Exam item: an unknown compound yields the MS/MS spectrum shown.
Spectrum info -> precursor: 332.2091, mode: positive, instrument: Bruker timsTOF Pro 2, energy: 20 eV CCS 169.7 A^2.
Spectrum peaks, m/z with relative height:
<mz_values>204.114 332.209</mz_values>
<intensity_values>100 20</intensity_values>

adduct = [M+H]+
formula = C17H25N5O2
smiles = CCC1C(=O)NCCN1C(=O)NC1CCN(c2ccccn2)CC1
